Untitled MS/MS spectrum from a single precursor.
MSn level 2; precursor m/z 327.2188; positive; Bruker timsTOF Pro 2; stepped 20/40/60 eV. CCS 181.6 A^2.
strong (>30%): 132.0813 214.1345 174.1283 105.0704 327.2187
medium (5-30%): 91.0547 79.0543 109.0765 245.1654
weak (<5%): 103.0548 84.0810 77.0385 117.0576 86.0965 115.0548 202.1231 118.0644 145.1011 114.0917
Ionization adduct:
[M+H]+
Proposed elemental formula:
C19H26N4O
Tentative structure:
N(CCn1cc(C)cn1)C(C(=O)N1CCCCC1)c1ccccc1
